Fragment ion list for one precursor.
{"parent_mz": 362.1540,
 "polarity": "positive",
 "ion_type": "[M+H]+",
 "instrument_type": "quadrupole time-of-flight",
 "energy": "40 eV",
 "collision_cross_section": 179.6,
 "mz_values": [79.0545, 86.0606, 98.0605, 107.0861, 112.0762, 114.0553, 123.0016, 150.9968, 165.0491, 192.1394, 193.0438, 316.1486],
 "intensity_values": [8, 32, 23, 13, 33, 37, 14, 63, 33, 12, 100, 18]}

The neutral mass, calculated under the [M+H]+ assumption, is 362.1540 - 1.0073 = 361.1467 Da.
The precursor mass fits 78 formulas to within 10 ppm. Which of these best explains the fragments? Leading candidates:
C11H23N9OS2 +0.1 ppm, 83%
C15H24FN3O4S -1.2 ppm, 95%
C18H23N3O3S +2.0 ppm, 100%
C13H24ClN7OS +4.3 ppm, 86%
C12H24N7O2PS +4.8 ppm, 100%
Coverage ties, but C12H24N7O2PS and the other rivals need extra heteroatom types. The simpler C18H23N3O3S is right (+2.0 ppm; RDBE 9).
Interpretation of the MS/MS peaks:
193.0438 C9H9N2OS+, loss of C9H15NO2
165.0491 C8H9N2S+, loss of C10H15NO3
150.9968 C6H3N2OS+, loss of C12H21NO2
114.0553 C5H8NO2+, loss of C13H16N2OS
112.0762 C6H10NO+, loss of C12H14N2O2S
Fragment-to-structure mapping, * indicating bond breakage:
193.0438 *CCCc1nc(-c2cccs2)no1
150.9968 *c1nc(-c2cccs2)no1
It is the C18H23N3O3S compound drawn as O=C(O)C1CC2CCCCC2N1CCCc1nc(-c2cccs2)no1.
